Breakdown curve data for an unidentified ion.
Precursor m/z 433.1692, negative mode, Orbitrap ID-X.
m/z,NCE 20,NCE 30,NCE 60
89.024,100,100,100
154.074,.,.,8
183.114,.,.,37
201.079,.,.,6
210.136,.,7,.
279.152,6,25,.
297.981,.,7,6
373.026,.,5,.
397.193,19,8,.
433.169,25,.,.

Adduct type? [M+Cl]-
So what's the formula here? C23H27FN2O3
Predicted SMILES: CC(O)(CNC(=O)C1CCCN(C(=O)Cc2ccccc2)C1)c1ccc(F)cc1
